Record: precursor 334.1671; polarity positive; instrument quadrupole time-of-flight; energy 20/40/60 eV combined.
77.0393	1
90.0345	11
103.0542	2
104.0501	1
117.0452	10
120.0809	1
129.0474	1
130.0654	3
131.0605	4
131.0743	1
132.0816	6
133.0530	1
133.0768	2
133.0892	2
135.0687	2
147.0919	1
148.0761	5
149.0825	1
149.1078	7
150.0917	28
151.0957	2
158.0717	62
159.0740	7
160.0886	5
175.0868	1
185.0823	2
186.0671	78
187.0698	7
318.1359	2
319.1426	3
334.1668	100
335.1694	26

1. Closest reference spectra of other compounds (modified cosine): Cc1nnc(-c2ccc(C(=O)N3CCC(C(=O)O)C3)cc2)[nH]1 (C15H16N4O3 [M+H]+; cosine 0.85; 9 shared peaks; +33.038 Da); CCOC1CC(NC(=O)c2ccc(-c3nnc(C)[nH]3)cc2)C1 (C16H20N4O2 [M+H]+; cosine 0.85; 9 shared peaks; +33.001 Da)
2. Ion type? [M+H]+
3. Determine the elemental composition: C19H19N5O
4. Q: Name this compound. N-(1-methyl-2,3-dihydro-1H-indol-6-yl)-4-(5-methyl-4H-1,2,4-triazol-3-yl)benzamide
5. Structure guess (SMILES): Cc1nnc(-c2ccc(C(=O)Nc3ccc4c(c3)N(C)CC4)cc2)[nH]1
